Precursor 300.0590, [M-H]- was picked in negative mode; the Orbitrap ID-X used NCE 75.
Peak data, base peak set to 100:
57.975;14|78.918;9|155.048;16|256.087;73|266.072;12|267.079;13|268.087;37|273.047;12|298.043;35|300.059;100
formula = C18H11N3S
fragments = 273.047 C17H9N2S-
groups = nitrile; benzene ring; pyridine; imidazole
smiles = c12ccccc1n1c(=S)cc(-c3ccccc3)c(C#N)c1[nH]2
